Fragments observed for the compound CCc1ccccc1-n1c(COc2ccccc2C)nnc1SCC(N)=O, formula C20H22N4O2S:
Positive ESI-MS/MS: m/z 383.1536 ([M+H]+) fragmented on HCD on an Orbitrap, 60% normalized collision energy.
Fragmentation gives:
**Large (>30%)** 186.1028 [C11H12N3+] 218.0750 [C11H12N3S+]
**Medium (5-30%)** 171.0794 175.0328 184.0873 [C11H10N3+] 185.0951 202.0436 [C10H8N3S+]
**Small (<5%)** 117.0700 135.0264 146.0601
